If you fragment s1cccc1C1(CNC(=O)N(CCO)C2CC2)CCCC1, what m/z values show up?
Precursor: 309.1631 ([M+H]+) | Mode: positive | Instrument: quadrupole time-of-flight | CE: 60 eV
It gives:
<pre>
(67.054 4)
(77.039 2)
(79.054 5)
(81.070 6)
(84.081 32)
(88.039 2)
(97.011 100)
(102.091 18)
(110.990 8)
(123.028 3)
</pre>
Ion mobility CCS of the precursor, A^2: 170.7
